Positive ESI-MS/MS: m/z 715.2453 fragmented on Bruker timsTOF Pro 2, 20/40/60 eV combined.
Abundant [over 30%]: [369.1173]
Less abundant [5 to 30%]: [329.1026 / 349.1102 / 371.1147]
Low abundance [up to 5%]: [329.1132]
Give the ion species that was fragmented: [2M+Na]+
Monoisotopic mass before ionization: 346.1275
Identify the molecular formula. C14H20F2N4O2S
What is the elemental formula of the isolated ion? C28H40F4N8NaO4S2+
